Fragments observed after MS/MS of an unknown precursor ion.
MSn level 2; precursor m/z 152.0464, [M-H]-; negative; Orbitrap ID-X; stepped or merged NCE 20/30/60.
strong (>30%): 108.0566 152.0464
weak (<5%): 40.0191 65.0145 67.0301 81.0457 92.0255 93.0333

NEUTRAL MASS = 153.0538
PRECURSOR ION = C6H6N3O2-
FRAGMENTS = 108.0566 C5H6N3-, 92.0255 C4H2N3-
NEUTRAL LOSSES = CO2 (carbon dioxide) to 108.0566
FORMULA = C6H7N3O2
RDBE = 5
GROUPS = carboxylic acid
SMILES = CNc1cnc(C(=O)O)cn1
